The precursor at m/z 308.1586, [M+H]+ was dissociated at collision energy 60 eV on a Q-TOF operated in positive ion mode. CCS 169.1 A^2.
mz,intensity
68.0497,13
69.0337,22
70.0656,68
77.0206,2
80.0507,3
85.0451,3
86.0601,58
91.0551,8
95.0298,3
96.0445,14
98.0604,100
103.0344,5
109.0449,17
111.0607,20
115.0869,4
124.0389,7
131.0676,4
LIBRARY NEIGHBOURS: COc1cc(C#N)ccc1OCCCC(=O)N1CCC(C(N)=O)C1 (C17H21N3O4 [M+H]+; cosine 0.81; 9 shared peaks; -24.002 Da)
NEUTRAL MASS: 307.1508
FORMULA: C13H20F3N3O2
FRAGMENTS: 111.0607 C7H8F+; 98.0604 C5H8NO+; 86.0601 C4H8NO+; 70.0656 C4H8N+; 69.0337 C4H5O+
DIAGNOSTIC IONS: 70.0656 = pyrrolinium (proline/pyrrolidine immonium)
SMILES: NC(=O)C1CCN(C(=O)NC2CCC(C(F)(F)F)CC2)C1
